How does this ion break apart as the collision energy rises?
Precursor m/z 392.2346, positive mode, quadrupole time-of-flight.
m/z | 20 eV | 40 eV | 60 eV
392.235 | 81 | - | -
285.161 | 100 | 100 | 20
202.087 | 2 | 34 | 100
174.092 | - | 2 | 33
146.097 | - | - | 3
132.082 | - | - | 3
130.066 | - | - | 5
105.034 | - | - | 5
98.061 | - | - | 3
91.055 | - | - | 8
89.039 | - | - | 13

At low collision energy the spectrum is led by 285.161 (C17H21N2O2+); at high energy, 202.087 (C12H12NO2+) takes over.
Ion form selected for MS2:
[M+H]+
State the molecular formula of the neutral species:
C24H29N3O2
Name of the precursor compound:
1-{[4-(2-{[methyl(phenyl)amino]methyl}pyrrolidine-1-carbonyl)phenyl]methyl}pyrrolidin-2-one
Putative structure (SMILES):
CN(CC1CCCN1C(=O)c1ccc(CN2CCCC2=O)cc1)c1ccccc1
